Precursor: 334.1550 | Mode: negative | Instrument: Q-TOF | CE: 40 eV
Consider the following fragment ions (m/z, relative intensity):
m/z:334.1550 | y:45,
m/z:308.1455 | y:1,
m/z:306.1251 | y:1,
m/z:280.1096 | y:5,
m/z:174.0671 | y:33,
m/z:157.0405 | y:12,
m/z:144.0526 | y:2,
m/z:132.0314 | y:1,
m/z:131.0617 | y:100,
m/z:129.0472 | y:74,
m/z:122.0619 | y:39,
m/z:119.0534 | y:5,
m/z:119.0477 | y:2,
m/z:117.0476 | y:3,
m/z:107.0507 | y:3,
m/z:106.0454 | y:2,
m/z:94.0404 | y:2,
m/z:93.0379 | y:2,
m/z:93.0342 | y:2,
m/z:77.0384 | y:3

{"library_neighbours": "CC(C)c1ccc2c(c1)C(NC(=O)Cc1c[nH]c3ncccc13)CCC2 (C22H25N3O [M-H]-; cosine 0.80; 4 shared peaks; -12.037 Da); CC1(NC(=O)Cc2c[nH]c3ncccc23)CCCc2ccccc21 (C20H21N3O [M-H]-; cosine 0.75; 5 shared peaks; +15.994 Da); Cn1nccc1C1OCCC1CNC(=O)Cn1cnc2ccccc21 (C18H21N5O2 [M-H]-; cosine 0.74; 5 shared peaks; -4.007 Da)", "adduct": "[M-H]-", "formula": "C20H21N3O2", "smiles": "O=C(Cc1c[nH]c2ncccc12)NCc1ccccc1OC1CCC1", "name": "N-[(2-cyclobutoxyphenyl)methyl]-2-{1H-pyrrolo[2,3-b]pyridin-3-yl}acetamide"}
